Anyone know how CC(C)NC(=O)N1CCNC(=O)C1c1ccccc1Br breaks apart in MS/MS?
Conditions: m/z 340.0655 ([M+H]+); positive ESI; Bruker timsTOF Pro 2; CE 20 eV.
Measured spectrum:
masses: [227.019,280.993,252.997,340.066,183.976,312.071,262.982,129.103]
heights: [100,49,17,14,13,11,9,7]
annotation: ["C9H12BrN2+","C11H10BrN2O2+","C10H10BrN2O+","C14H19BrN3O2+","C7H7BrN+","C13H19BrN3O+","C11H8BrN2O+","C6H13N2O+"]
CCS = 165.0
